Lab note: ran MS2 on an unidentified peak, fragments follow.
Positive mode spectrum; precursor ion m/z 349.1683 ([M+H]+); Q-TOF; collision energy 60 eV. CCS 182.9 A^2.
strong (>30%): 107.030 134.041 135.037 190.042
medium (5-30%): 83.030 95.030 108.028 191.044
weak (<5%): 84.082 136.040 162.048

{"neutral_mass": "348.1598", "precursor_ion": "C17H22FN4O3+", "fragments": "190.042 C9H5FN3O+, 95.030 C6H4F+", "formula": "C17H21FN4O3", "rdbe": "9", "groups": "amide, methoxy, benzene ring, morpholine, aryl fluoride", "smiles": "COCC1CN(C(=O)c2cnn(-c3ccc(F)cc3)n2)CC(C)(C)O1"}
